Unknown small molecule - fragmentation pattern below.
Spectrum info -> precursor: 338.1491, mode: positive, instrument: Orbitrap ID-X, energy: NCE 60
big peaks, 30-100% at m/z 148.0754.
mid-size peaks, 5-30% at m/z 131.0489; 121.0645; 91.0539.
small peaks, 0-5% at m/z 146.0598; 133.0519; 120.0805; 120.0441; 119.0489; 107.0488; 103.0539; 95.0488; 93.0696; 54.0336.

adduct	[M+H]+
formula	C19H19N3O3
groups	methoxy; secondary amine; benzene ring
smiles	COc1cc(-c2noc(C3NCCOc4ccccc43)n2)ccc1C
